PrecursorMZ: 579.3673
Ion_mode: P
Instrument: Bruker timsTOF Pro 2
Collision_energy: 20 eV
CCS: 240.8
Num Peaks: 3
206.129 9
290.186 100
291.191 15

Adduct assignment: [2M+H]+
What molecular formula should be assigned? C16H23N3O2
List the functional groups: amide, pyrimidine
Give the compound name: 2-cyclopropyl-N-(oxan-4-yl)-N-(propan-2-yl)pyrimidine-4-carboxamide
Q: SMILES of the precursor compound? CC(C)N(C(=O)c1ccnc(C2CC2)n1)C1CCOCC1
